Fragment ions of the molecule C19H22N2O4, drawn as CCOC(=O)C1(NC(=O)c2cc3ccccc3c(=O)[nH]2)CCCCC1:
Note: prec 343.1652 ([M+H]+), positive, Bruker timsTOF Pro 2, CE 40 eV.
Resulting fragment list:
Peak m/z & Rel. Int. & ion \\
144.045 & 100 & C9H6NO+ \\
172.040 & 80 & C10H6NO2+ \\
252.103 & 13 & C16H14NO2+ \\
269.129 & 8 & C16H17N2O2+ \\
81.070 & 5 & C6H9+ \\
251.118 & 3 & C16H15N2O+ \\
89.039 & 3 & C7H5+ \\
162.056 & 2 & C9H8NO2+ \\
Collision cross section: 181.7
